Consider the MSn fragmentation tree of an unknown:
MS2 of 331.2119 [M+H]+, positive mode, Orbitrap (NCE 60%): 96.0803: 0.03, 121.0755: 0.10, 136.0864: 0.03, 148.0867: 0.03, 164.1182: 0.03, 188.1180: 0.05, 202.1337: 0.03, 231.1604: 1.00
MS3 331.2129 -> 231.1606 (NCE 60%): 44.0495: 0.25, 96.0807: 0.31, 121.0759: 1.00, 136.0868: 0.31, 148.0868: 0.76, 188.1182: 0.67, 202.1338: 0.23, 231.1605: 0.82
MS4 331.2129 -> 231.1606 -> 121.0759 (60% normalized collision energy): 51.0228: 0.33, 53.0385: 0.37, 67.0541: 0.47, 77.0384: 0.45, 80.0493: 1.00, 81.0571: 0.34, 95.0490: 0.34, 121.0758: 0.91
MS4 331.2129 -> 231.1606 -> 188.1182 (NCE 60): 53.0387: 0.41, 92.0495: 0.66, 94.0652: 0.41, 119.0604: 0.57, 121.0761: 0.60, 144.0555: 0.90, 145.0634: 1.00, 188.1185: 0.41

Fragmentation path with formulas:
C18H27N4O2+ -(C5H8O2)-> C13H19N4+ -(C6H10N2)-> C7H9N2+
C18H27N4O2+ -(C5H8O2)-> C13H19N4+ -(C2H5N)-> C11H14N3+
Formula	C18H26N4O2
Smiles	CC(C)(C)OC(=O)N1CC2CN(c3cc4c(nn3)CCC4)CC2C1
